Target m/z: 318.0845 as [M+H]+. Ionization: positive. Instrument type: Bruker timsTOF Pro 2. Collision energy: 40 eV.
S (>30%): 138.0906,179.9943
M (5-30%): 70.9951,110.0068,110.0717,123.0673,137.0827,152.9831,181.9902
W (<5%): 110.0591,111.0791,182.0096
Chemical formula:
C14H15N5S2
Identify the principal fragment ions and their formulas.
179.9943 C8H6NS2+; 138.0906 C6H10N4+; 137.0827 C6H9N4+; 123.0673 C5H7N4+; 111.0791 C5H9N3+; 110.0717 C5H8N3+; 110.0591 C4H6N4+; 110.0068 C5H4NS+
Which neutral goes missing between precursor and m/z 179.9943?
C6H10N4
Structure, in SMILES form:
Cc1nnc2n1CCN(Cc1csc(-c3ccsc3)n1)C2
